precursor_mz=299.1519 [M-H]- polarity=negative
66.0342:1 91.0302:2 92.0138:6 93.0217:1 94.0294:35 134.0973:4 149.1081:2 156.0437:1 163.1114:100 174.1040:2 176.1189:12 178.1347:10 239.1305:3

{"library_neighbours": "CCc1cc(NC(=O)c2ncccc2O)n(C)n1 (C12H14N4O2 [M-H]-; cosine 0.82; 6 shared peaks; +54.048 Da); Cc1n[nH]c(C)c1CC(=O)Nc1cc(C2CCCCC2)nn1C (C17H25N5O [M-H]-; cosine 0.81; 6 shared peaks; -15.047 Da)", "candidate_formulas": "C16H20N4O2 (+1.8 ppm), C8H24N6O4S (+4.0 ppm), C15H25ClN2O2 (-4.3 ppm), C11H21ClN8 (+4.7 ppm), C9H25N4O5P (+9.7 ppm); 26 CHNOPSFCl formulas within 10 ppm", "formula": "C16H20N4O2", "precursor_ion": "C16H19N4O2-", "fragments": "178.1347 C10H16N3-; 176.1189 C10H14N3-; 94.0294 C5H4NO-", "groups": "amide, pyridine, pyrazole", "smiles": "Cn1nc(C2CCCCC2)cc1NC(=O)c1cccnc1O", "instrument": "Bruker timsTOF Pro 2", "collision_energy": "60 eV"}
